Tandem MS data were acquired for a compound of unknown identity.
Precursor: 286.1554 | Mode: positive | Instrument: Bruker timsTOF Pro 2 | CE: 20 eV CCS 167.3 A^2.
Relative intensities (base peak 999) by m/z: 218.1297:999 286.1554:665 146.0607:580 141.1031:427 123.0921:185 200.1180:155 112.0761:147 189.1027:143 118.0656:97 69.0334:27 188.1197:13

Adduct [M+H]+ -> M = 286.1554 - 1.0073 = 285.1481 Da
Exam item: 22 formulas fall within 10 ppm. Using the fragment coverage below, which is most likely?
C7H21FN7O2P +1.0 ppm, 88%
C16H19N3O2 +1.4 ppm, 94%
C9H16FN9O +6.8 ppm, 94%
Parsimony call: C16H19N3O2 (+1.4 ppm, RDBE 9) beats C9H16FN9O, which covers the fragments equally but needs more heteroatom kinds.
Top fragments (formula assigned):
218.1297 C12H16N3O+, loss of C4H4O
200.1180 C12H14N3+, loss of C4H6O2
189.1027 C11H13N2O+, loss of C5H7NO
146.0607 C9H8NO+, loss of C7H12N2O
141.1031 C7H13N2O+, loss of C9H7NO
123.0921 C7H11N2+, loss of C9H9NO2
118.0656 C8H8N+, loss of C8H12N2O2
112.0761 C6H10NO+, loss of C10H10N2O
Putative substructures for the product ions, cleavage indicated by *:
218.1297 *N1CCN(C(=O)C2CC2c2cccnc2)C1
146.0607 *C(=O)C1CC1c1cccnc1
141.1031 *N1CCN(C(=O)C2CC2)C1
118.0656 *C1CC1c1cccnc1
Candidate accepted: O=C(C1CC1)N1CCN(C(=O)C2CC2c2cccnc2)C1, C16H19N3O2.
